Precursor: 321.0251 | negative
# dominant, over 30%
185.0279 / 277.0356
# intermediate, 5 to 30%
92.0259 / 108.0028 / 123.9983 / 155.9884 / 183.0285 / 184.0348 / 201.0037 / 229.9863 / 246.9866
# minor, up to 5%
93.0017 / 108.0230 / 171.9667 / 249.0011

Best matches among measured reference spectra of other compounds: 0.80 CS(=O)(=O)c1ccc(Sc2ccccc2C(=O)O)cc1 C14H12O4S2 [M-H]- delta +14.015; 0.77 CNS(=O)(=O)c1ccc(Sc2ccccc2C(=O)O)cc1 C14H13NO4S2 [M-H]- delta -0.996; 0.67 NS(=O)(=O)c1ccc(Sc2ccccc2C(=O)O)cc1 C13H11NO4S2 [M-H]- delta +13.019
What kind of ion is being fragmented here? [M-H]-
Molecular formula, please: C15H14O4S2
Neutral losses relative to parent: CO2 (carbon dioxide) to 277.0356
Enter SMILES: CCS(=O)(=O)c1ccc(Sc2ccccc2C(=O)O)cc1
Instrument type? Bruker timsTOF Pro 2
Collision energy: stepped 20/40/60 eV
CCS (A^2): 177.2
